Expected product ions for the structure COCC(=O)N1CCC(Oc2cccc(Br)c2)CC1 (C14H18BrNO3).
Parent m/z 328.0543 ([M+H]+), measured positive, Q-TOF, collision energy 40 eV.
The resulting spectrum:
strong (>30%): 82.0650 84.0809 96.0811 98.0965
medium (5-30%): 102.0554 128.1080 268.0312
CCS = 171.3
